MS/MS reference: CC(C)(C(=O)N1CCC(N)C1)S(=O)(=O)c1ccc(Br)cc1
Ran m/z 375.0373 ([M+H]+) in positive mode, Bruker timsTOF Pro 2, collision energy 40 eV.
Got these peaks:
> 30 %	156.127 [C8H16N2O+]; 202.917 [C6H4BrOS+]
5–30 %	68.051 [C4H6N+]; 69.059 [C4H7N+]; 85.077 [C4H9N2+]; 86.085 [C4H10N2+]; 87.092 [C4H11N2+]; 127.124 [C7H15N2+]; 138.092 [C8H12NO+]; 155.119 [C8H15N2O+]
≤ 5 %	70.066 [C4H8N+]
CCS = 177.3
